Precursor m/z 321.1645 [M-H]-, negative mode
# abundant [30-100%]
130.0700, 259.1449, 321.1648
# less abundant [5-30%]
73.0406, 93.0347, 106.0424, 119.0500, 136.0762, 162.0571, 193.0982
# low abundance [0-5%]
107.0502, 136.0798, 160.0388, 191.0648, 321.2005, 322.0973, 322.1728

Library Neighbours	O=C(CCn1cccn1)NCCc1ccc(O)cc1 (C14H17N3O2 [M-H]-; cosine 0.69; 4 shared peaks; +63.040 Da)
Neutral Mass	322.1715
Formula	C17H26N2O2S
Precursor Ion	C17H25N2O2S-
Fragments	259.1449 C15H19N2O2-, 130.0700 C6H12NS-, 119.0500 C8H7O-, 93.0347 C6H5O-, 73.0406 C2H5N2O-
Smiles	CCSC1CCC(N(C)C(=O)NCCc2ccc(O)cc2)C1
Instrument	Bruker timsTOF Pro 2
Collision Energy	40 eV
Ccs	174.9
